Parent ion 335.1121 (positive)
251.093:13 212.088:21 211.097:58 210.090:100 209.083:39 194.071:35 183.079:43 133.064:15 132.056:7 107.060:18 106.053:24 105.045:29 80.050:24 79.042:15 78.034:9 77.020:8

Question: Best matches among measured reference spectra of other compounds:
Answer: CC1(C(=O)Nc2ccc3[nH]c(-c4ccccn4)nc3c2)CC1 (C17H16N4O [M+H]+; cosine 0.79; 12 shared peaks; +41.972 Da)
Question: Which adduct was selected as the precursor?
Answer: [M+H]+
Question: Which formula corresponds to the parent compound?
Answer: C16H13F3N4O
Question: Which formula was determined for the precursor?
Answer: C16H14F3N4O+
Question: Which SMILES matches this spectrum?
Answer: O=C(CCC(F)(F)F)Nc1ccc2[nH]c(-c3ccccn3)nc2c1
Question: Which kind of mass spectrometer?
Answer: Bruker timsTOF Pro 2
Question: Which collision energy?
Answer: 60 eV
Question: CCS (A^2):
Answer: 180.1
